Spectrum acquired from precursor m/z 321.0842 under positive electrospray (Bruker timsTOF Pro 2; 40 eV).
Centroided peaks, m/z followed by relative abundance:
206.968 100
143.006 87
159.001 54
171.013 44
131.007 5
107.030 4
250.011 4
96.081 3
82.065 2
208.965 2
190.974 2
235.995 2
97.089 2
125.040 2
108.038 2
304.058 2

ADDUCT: [M+H]+
FORMULA: C13H18ClFN2O2S
SMILES: Cc1cc(S(=O)(=O)N2CCC(N)CC2C)c(Cl)cc1F
NAME: 1-(2-chloro-4-fluoro-5-methylbenzenesulfonyl)-2-methylpiperidin-4-amine
